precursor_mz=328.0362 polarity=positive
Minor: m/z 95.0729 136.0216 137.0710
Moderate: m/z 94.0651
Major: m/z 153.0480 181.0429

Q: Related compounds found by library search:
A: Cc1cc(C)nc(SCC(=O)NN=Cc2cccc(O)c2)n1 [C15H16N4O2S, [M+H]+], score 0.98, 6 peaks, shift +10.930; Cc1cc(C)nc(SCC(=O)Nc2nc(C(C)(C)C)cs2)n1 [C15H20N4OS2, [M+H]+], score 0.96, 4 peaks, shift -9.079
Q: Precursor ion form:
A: [M+H]+
Q: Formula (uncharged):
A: C11H13N5OS3
Q: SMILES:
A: CSc1nnc(NC(=O)CSc2nc(C)cc(C)n2)s1
Q: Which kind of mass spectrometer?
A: Orbitrap ID-X
Q: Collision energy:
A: NCE 15/20/60 merged
